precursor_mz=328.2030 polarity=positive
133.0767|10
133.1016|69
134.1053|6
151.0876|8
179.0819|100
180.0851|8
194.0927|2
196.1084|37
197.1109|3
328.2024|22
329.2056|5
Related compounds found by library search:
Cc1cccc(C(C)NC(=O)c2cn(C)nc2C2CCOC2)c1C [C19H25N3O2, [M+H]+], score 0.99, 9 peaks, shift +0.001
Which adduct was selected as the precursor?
[M+H]+
What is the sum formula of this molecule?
C19H25N3O2
Assign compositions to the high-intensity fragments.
196.1084 C9H14N3O2+, 179.0819 C9H11N2O2+, 151.0876 C8H11N2O+, 133.1016 C10H13+, 133.0767 C8H9N2+
Which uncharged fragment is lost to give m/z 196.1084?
C10H12
Identity:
N-[1-(3,5-dimethylphenyl)ethyl]-1-methyl-3-(oxolan-3-yl)-1H-pyrazole-4-carboxamide
Propose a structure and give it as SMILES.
Cc1cc(C)cc(C(C)NC(=O)c2cn(C)nc2C2CCOC2)c1
Which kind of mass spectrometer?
Bruker timsTOF Pro 2
Which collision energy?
20 eV
CCS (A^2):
183.7
